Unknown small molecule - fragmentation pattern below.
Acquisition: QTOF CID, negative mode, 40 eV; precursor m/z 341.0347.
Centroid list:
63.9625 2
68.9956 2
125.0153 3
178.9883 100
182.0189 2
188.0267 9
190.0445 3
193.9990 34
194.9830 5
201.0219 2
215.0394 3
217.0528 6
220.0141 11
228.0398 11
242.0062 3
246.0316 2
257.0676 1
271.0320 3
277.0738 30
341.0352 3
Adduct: [M-H]-
Formula: C12H14ClF3N2O2S
Smiles: O=S(=O)(NC1CCNCC1)c1ccc(Cl)cc1C(F)(F)F
